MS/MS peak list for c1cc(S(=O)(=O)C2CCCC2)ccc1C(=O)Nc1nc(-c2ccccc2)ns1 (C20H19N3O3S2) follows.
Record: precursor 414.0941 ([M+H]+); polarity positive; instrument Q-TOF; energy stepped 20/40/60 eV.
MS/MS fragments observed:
> 93.0339 -> 5
> 104.0262 -> 5
> 121.0291 -> 47
> 168.9962 -> 31 C7H5O3S+
> 178.0441 -> 2 C8H8N3S+
> 237.0589 -> 21 C12H13O3S+
> 253.0680 -> 3
> 281.0629 -> 10
> 311.0531 -> 3
> 346.0329 -> 20 C15H12N3O3S2+
> 414.0966 -> 100 C20H20N3O3S2+
